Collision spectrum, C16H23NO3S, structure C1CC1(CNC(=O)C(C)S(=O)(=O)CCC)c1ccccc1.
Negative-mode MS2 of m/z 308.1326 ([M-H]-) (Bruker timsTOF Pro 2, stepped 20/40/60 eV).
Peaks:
# >30%
93.002 [C2H5O2S-]	135.049 [C5H11O2S-]
# 5-30%
63.964 [O2S-]	308.132 [C16H22NO3S-]
